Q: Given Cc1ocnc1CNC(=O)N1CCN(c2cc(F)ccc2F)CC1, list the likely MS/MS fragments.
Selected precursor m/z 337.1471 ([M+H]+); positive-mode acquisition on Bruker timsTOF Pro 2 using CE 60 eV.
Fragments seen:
M/Z	Relative
95.0303	79
96.0454	301
109.0457	280
113.0208	50
127.0362	88
135.0488	85
136.0565	101
140.0315	192
142.0473	59
154.0471	67
156.0630	1000
183.0731	101
Ion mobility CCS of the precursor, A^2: 180.6
